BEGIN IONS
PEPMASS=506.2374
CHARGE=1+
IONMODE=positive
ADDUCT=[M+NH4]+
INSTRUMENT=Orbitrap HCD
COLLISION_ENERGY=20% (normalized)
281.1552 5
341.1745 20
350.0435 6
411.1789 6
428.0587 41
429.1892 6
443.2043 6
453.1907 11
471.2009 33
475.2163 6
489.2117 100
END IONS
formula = C26H32O9
smiles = C=C1CC2(O)C3(C)CCC(=O)C(C)(C)C3=C(O)C(=O)C2(C)C2C(=O)OC(C)(C(=O)OC)C(=O)C12C
name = Terretonin
